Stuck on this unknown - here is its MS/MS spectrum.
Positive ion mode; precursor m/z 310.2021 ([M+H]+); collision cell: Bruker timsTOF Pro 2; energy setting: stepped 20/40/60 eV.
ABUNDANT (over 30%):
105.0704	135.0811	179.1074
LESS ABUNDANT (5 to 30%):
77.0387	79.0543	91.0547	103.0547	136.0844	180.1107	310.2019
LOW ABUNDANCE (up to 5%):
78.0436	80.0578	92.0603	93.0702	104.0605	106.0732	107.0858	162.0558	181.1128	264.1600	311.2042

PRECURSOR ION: C17H28NO4+
FRAGMENTS: 179.1074 C11H15O2+; 135.0811 C9H11O+; 105.0704 C8H9+; 79.0543 C6H7+; 77.0387 C6H5+
FORMULA: C17H27NO4
RDBE: 5
GROUPS: alcohol, methoxy, tertiary amine, benzene ring, pyrrolidine
SMILES: c1cc(CN2CC(OC)CC2CO)cc(COCC)c1OC
